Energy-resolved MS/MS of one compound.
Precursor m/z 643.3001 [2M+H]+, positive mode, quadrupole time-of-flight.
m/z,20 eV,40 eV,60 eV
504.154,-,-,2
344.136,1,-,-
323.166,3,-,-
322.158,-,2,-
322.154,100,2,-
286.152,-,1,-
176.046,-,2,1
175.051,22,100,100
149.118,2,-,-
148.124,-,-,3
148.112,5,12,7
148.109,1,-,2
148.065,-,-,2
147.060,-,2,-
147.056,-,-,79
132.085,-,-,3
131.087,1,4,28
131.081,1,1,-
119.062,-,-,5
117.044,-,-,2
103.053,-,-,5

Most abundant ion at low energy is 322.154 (C19H20N3O2+); at high energy it is 175.051 (C9H7N2O2+).
FRAGMENTS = 322.154 C19H20N3O2+; 175.051 C9H7N2O2+; 148.112 C10H14N+; 147.056 C8H7N2O+; 131.087 C10H11+
FORMULA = C19H19N3O2
SMILES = Cc1ccn(CC(=O)NCC2(c3ccccc3)CC2)c(=O)c1C#N
